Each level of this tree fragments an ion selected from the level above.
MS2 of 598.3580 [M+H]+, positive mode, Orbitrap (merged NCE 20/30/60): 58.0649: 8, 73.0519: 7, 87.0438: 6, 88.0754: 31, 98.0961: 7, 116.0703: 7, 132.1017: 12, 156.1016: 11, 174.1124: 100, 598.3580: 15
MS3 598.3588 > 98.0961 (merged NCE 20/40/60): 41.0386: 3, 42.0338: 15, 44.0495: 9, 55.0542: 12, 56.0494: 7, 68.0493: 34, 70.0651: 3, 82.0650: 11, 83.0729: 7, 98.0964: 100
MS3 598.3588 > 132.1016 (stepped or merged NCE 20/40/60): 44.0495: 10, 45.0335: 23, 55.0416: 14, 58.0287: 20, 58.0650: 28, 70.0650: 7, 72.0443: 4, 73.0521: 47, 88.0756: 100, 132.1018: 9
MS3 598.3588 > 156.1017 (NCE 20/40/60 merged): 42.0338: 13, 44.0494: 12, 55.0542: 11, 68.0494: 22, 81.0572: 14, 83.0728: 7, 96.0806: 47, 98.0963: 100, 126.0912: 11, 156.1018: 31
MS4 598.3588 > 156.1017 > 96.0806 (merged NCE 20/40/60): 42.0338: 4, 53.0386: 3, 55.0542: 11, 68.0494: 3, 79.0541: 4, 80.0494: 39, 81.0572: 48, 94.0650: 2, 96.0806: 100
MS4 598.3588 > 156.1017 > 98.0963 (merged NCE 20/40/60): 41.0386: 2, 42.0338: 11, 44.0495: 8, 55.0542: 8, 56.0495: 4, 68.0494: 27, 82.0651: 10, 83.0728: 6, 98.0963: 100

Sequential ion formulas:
C31H52NO10+ -(C25H40O10)-> C6H12N+
C31H52NO10+ -(C25H38O8)-> C6H14NO2+
C31H52NO10+ -(C23H38O8)-> C8H14NO2+ -(C2H4O2)-> C6H10N+
C31H52NO10+ -(C23H38O8)-> C8H14NO2+ -(C2H2O2)-> C6H12N+
- MolecularFormula: C31H51NO10
- Proposed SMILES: CCC1OC(=O)CC(O)C(C)C(OC2OC(C)C(O)C(N(C)C)C2O)C(CC=O)CC(C)C(=O)C=CC(C)=CC1CO
- Structure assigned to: Mycaminosyltylonolide
